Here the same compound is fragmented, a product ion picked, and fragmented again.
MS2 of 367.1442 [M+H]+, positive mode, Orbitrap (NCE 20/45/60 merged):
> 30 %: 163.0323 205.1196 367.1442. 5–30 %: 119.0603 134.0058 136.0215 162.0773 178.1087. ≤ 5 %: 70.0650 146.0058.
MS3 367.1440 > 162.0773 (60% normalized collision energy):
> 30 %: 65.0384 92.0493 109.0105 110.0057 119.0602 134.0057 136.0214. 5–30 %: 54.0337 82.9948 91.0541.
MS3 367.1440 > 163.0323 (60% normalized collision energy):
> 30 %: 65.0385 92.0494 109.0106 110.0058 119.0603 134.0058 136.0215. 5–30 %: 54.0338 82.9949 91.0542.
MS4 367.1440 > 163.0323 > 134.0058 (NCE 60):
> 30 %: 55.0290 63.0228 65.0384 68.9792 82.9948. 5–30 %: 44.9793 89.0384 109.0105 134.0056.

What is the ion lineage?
C17H19N8S+ -(C10H11N3S)-> C7H8N5+
C17H19N8S+ -(C9H12N6)-> C8H7N2S+ -(CH3N)-> C7H4NS+
Question: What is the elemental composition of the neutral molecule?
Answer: C17H18N8S
Question: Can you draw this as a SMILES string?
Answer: c1csc(-c2[nH]ncc2CN2CCN(c3cnn4cnnc4c3)CC2)c1
Question: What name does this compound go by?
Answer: 1-{[3-(THIOPHEN-2-YL)-1H-PYRAZOL-4-YL]METHYL}-4-{[1,2,4]TRIAZOLO[4,3-B]PYRIDAZIN-7-YL}PIPERAZINE
